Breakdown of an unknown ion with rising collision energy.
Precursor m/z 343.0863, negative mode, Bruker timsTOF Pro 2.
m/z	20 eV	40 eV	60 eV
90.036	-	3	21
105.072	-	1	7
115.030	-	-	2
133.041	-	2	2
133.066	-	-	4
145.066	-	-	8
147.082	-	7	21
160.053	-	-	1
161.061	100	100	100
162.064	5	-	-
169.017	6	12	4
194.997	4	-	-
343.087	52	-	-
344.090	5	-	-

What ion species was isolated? [M-H]-
Which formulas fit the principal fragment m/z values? 169.017 C7H6ClN2O-; 161.061 C10H9O2-; 147.082 C10H11O-; 90.036 C6H4N-
Neutral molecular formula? C18H17ClN2O3
Write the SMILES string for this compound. N(C(=O)C1COc2cc(C)c(C)cc21)c1cc(C(N)=O)ccc1Cl
